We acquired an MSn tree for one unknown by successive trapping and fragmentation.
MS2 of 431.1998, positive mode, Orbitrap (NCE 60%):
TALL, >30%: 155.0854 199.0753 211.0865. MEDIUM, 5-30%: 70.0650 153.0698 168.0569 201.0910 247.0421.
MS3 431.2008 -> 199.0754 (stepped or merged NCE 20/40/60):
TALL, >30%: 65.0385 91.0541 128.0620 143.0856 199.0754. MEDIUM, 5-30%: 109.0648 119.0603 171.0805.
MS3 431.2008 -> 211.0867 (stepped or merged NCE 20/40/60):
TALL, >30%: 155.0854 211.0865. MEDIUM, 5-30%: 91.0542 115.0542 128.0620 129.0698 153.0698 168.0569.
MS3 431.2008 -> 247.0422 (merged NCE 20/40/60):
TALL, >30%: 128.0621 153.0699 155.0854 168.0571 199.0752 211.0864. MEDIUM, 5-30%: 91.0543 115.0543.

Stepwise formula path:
C23H31N2O4S+ -(C10H20N2O)-> C13H11O3S+
ADDUCT	[M+H]+
FORMULA	C23H30N2O4S
SMILES	COC1CCN(C2CCN(S(=O)(=O)c3ccc(Oc4cccc(C)c4)cc3)CC2)C1
